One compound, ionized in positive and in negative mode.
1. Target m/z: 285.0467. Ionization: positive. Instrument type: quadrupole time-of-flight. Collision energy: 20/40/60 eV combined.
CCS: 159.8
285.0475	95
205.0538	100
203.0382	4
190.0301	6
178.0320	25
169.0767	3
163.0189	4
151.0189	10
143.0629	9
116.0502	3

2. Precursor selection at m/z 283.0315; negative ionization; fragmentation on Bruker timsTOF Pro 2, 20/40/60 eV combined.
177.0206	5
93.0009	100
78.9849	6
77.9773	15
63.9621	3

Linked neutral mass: 284.0394 from 285.0467 as [M+H]+; 284.0388 from 283.0315 as [M-H]-
formula: C12H13ClN2O2S
fragments: from the [M+H]+ precursor, 205.0538 C11H10ClN2+, 203.0382 C11H8ClN2+, 169.0767 C11H9N2+
smiles: CS(=O)(=O)CCNc1ccnc2ccc(Cl)cc12
